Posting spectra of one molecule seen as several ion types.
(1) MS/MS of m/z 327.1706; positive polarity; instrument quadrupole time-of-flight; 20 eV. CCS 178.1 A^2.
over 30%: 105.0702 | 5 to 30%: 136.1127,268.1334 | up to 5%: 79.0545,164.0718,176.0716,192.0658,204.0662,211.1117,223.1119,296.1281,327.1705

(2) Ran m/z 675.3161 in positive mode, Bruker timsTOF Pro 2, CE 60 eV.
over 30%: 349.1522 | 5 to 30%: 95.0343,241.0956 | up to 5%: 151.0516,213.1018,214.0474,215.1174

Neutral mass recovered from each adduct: 326.1633 from 327.1706 as [M+H]+, 326.1634 from 675.3161 as [2M+Na]+.
{"formula": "C19H22N2O3", "fragments": "from the [M+H]+ precursor, 296.1281 C18H18NO3+, 164.0718 C9H10NO2+, 136.1127 C9H14N+, 105.0702 C8H9+", "smiles": "Cc1ccccc1CN(C)C(=O)CNC(=O)COc1ccccc1"}
